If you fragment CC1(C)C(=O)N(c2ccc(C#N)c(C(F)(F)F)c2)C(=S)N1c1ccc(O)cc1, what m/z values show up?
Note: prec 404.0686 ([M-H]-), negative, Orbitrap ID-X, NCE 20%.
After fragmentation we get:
| m/z | rel. int. | ion |
|---|---|---|
| 57.9750 | 11 |  |
| 118.0288 | 14 |  |
| 133.0648 | 3 |  |
| 192.0473 | 36 |  |
| 210.0268 | 100 |  |
| 334.0245 | 16 |  |
| 404.0663 | 66 |  |
